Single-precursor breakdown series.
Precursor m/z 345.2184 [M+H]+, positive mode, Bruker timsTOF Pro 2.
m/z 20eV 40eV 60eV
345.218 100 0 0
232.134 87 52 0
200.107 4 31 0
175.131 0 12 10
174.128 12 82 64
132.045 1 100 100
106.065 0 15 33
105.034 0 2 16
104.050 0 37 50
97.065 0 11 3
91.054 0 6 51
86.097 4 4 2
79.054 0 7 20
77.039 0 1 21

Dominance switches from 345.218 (C20H29N2O3+) to 132.045 (C8H6NO+) across the collision energy range.
What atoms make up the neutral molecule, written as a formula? C20H28N2O3. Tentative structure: C1(NC(C(=O)N2CCCCC2)c2ccccc2)CCCC1C(=O)OC.
